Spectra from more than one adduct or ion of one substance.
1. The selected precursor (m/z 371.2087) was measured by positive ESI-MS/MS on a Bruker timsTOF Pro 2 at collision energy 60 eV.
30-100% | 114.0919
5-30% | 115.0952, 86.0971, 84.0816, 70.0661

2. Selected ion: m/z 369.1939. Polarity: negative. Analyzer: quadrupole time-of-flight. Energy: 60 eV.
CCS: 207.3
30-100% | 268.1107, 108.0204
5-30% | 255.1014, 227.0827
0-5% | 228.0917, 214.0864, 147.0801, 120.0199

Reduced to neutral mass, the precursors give 370.2014 from 371.2087 as [M+H]+; 370.2012 from 369.1939 as [M-H]-.
- Suggest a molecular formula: C20H26N4O3
- Determine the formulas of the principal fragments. from the [M+H]+ precursor, 114.0919 C6H12NO+, 86.0971 C5H12N+, 84.0816 C5H10N+, 70.0661 C4H8N+
- Can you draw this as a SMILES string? O=C(Nc1cnn(CCN2CCOCC2)c1)c1cccc(C2CCOC2)c1
